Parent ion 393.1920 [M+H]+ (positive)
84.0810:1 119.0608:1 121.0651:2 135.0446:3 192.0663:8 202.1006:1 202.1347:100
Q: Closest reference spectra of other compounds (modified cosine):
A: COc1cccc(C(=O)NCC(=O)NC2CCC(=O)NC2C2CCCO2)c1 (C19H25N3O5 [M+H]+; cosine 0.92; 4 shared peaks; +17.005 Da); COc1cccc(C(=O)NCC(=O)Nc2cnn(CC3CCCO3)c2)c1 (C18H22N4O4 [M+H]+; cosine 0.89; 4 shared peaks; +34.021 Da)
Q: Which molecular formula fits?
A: C22H24N4O3
Q: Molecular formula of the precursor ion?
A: C22H25N4O3+
Q: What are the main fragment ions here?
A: 202.1347 C12H16N3+, 192.0663 C10H10NO3+, 135.0446 C8H7O2+
Q: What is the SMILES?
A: COc1cccc(C(=O)NCC(=O)N2CCC(c3c[nH]c4ncccc34)CC2)c1
Q: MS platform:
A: Orbitrap ID-X
Q: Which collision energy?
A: NCE 20
